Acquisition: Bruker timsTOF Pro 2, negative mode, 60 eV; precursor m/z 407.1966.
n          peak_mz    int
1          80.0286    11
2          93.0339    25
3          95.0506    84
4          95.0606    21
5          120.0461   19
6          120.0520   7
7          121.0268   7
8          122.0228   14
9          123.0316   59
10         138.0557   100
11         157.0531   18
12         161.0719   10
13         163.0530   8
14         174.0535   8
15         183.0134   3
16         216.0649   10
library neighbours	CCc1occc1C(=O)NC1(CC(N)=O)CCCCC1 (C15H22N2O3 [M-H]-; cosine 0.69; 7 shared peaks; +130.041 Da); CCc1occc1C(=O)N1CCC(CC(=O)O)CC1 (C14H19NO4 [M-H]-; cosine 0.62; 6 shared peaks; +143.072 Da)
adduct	[M-H]-
neutral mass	408.2049
formula	C24H28N2O4
precursor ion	C24H27N2O4-
smiles	Cc1cc(C(=O)NCC(NC(=O)c2cc(C)oc2C)C(C)c2ccccc2)c(C)o1
name	N-{1-[(2,5-dimethylfuran-3-yl)formamido]-3-phenylbutan-2-yl}-2,5-dimethylfuran-3-carboxamide
